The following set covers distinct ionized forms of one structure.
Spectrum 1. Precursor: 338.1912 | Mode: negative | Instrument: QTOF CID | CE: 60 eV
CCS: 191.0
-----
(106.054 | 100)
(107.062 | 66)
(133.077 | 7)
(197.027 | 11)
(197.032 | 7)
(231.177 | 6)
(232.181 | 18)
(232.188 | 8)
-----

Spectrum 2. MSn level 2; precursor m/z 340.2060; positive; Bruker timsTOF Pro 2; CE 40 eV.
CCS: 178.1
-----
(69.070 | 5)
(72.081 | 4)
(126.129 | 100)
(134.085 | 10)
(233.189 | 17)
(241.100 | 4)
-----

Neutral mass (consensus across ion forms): 339.1985 from 338.1912 as [M-H]-, 339.1987 from 340.2060 as [M+H]+
1. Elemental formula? C17H29N3O2S
2. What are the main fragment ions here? from the [M-H]- precursor, 232.181 C14H22N3-, 133.077 C8H9N2-, 107.062 C6H7N2-, 106.054 C6H6N2-
3. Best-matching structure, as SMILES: CCCS(=O)(=O)Nc1cccc(NC2CCN(CC)C(C)C2)c1
